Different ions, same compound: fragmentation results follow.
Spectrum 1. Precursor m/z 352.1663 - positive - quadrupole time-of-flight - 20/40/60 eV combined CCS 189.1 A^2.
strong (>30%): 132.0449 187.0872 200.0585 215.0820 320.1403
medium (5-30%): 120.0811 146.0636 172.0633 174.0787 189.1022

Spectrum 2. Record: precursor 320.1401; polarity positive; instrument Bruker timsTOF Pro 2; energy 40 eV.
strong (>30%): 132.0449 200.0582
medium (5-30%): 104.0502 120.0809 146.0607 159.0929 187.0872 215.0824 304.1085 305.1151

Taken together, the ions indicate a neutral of 351.1590 from 352.1663 as [M+H]+, 351.1590 from 320.1401 as [M+H-CH3OH]+.
FORMULA: C20H21N3O3
FRAGMENTS: from the [M+H-CH3OH]+ precursor, 304.1085 C18H14N3O2+; 215.0824 C12H11N2O2+; 200.0582 C11H8N2O2+; 187.0872 C11H11N2O+; 132.0449 C8H6NO+
SMILES: COCc1cccc(NC(=O)c2cn(C)nc2-c2ccccc2OC)c1
